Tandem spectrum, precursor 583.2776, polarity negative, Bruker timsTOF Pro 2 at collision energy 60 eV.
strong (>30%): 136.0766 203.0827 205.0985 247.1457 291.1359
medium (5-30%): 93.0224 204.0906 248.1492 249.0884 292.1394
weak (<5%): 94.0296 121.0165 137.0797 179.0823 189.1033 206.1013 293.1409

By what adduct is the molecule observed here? [2M-H]-. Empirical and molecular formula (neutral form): C15H20N2O4. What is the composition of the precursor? C30H39N4O8-. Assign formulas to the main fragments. 291.1359 C15H19N2O4-, 247.1457 C14H19N2O2-, 205.0985 C11H13N2O2-, 203.0827 C11H11N2O2-, 136.0766 C8H10NO-. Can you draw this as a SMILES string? CC(C)Oc1cncc(C(=O)N2CCC(C(=O)O)CC2)c1.
